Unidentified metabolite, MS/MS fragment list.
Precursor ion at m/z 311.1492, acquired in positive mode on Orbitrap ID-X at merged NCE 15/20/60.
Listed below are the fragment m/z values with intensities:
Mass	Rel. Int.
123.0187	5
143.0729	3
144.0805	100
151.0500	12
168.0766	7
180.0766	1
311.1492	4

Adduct [M+H]+ -> M = 311.1492 - 1.0073 = 310.1419 Da
Within 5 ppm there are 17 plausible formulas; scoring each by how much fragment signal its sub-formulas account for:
C12H19ClN8 -0.6 ppm, 80%
C17H18N4O2 -3.4 ppm, 100%
C8H20FN8O2P -3.8 ppm, 86%
C9H20ClFN8O -4.3 ppm, 87%
C15H17F3N4 +4.5 ppm, 80%
Best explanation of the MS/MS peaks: C17H18N4O2 (-3.4 ppm, RDBE 11).
Subformula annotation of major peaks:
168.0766 C7H10N3O2+, loss of C10H9N
151.0500 C7H7N2O2+, loss of C10H12N2
144.0805 C10H10N+, loss of C7H9N3O2
123.0187 C5H3N2O2+, loss of C12H16N2
Fragment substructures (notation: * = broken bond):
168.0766 *NC(=O)c1cnn2c1OCCC2
151.0500 *C(=O)c1cnn2c1OCCC2
144.0805 *Cc1ccc2[nH]c(C)cc2c1
Answer: C17H18N4O2, Cc1cc2cc(CNC(=O)c3cnn4c3OCCC4)ccc2[nH]1
